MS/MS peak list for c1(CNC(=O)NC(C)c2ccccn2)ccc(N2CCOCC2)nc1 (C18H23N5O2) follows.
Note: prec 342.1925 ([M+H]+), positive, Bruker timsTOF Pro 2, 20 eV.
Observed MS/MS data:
177.103 100 C10H13N2O+
123.092 16 C7H11N2+
149.071 5 C8H9N2O+
106.066 4 C7H8N+
165.102 3 C9H13N2O+
CCS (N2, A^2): 187.7
